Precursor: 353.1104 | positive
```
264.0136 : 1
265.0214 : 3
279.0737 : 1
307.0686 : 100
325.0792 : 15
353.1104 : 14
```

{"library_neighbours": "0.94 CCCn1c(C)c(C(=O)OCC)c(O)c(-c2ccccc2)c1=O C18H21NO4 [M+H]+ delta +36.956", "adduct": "[M+H]+", "candidate_formulas": "C15H12N8O3 (-0.3 ppm), C15H20N4O2S2 (+1.0 ppm), C13H25N2O3PS2 (-3.7 ppm); 57 CHNOPSFCl formulas within 5 ppm", "formula": "C15H20N4O2S2", "fragments": "325.0792 C13H17N4O2S2+, 307.0686 C13H15N4OS2+", "groups": "ester; thioether; thiophene; pyrimidine", "smiles": "CCCCN1CNc2c(C(=O)OCC)sc3nc(SC)nc1c23", "instrument": "Orbitrap ID-X", "collision_energy": "30% (normalized)"}
